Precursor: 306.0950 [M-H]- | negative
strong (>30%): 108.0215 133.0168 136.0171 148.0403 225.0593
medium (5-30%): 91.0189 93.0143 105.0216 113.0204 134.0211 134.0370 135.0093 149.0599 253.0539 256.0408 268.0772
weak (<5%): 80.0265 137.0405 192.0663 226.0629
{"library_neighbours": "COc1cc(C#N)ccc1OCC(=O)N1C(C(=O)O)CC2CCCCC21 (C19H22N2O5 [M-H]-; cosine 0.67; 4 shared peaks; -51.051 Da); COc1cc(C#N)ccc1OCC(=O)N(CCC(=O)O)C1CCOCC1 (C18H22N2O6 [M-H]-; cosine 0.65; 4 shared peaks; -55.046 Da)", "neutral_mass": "307.1020", "candidate_formulas": "C16H15F2NO3 (+0.9 ppm), C9H21ClF2N3O2P (-1.7 ppm), C10H21Cl2F2N3O (-2.3 ppm); 41 CHNOPSFCl formulas within 10 ppm", "formula": "C16H15F2NO3", "precursor_ion": "C16H14F2NO3-", "fragments": "225.0593 C14H8FNO-, 148.0403 C8H6NO2-, 133.0168 C7H3NO2-", "name": "N-[1-(2,4-difluorophenyl)ethyl]-2-hydroxy-4-methoxybenzamide", "smiles": "COc1ccc(C(=O)NC(C)c2ccc(F)cc2F)c(O)c1", "instrument": "Bruker timsTOF Pro 2", "collision_energy": "40 eV", "ccs": "172.1"}
